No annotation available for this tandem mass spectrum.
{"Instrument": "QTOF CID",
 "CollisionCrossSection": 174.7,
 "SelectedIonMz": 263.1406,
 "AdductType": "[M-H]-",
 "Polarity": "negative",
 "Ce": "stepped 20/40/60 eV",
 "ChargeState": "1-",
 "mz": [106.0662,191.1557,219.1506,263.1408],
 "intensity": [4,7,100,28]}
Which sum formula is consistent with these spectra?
C14H20N2O3
Substructures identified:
carboxylic acid; amide; pyridine
Assigned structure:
Cc1cc(C)nc(C(=O)NC(CC(C)C)C(=O)O)c1
